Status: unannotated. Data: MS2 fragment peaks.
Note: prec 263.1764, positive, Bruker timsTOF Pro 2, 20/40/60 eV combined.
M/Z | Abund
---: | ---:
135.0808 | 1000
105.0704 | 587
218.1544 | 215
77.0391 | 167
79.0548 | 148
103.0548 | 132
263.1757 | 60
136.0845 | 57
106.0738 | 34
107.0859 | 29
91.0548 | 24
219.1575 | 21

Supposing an [M+H]+ ion, M works out to 263.1764 - 1.0073 = 262.1691 Da.
My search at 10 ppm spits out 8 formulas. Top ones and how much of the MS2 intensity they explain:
C15H22N2O2 +3.8 ppm, 97%
C10H23ClN6 +7.1 ppm, 41%
C8H19FN8O +9.7 ppm, 58%
C15H22N2O2 explains the most fragment signal, so it is taken as the formula (+3.8 ppm, 6 rings plus double bonds).
Given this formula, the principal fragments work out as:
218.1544 C14H20NO+, loss of formamide (or NH3 + CO) (CH3NO)
135.0808 C9H11O+, loss of C6H12N2O
105.0704 C8H9+, loss of C7H14N2O2
103.0548 C8H7+, loss of C7H16N2O2
79.0548 C6H7+, loss of C9H16N2O2
77.0391 C6H5+, loss of C9H18N2O2; phenyl
Give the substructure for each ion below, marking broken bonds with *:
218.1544 *C1(NCc2cccc(OC)c2C)CCCC1
135.0808 *Cc1cccc(OC)c1C
105.0704 *Cc1cccc(*)c1C
103.0548 *Cc1cccc(*)c1C
Compound: 1-{[(3-methoxy-2-methylphenyl)methyl]amino}cyclopentane-1-carboxamide. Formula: C15H22N2O2. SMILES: c1(C)c(CNC2(C(N)=O)CCCC2)cccc1OC.
